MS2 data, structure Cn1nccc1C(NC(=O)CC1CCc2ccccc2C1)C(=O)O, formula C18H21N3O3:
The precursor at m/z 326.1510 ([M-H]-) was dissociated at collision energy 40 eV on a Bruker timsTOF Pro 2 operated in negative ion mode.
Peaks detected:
BIG PEAKS [above 30% of base peak]: m/z 81.0459	152.0834
MID-SIZE PEAKS [5-30%]: m/z 282.1592
SMALL PEAKS [below 5%]: m/z 108.0558
Ion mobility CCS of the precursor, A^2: 187.2
